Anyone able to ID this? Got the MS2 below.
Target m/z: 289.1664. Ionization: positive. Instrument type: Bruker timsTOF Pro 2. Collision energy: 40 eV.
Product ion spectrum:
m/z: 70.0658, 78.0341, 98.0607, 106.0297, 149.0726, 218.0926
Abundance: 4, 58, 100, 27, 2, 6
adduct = [M+H]+
neutral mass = 288.1586
precursor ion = C15H21N4O2+
fragments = 106.0297 C6H4NO+, 98.0607 C5H8NO+, 78.0341 C5H4N+
diagnostic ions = 70.0658 = pyrrolinium (proline/pyrrolidine immonium)
formula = C15H20N4O2
rdbe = 8
groups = amide, urea, pyridine, piperazine, pyrrolidine
smiles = O=C(c1ccccn1)N1CCN(C(=O)N2CCCC2)CC1
